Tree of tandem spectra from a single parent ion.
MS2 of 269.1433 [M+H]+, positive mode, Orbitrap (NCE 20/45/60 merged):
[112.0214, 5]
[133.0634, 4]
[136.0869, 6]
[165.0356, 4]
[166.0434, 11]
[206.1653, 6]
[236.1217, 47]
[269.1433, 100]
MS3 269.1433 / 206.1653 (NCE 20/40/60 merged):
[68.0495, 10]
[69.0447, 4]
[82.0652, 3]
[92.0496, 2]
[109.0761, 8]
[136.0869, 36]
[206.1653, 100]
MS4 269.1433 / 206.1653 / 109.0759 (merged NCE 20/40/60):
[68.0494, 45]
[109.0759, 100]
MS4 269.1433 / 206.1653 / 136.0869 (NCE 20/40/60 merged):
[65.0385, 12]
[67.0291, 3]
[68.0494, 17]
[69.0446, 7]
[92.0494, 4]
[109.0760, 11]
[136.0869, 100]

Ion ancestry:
C12H21N4OS+, minus HNOS gives C12H20N3+, minus C5H10 gives C7H10N3+
Top-ranked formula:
C12H20N4OS
Proposed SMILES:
CC(C)CCNc1ncnc2c1S(=N)(=O)CCC2
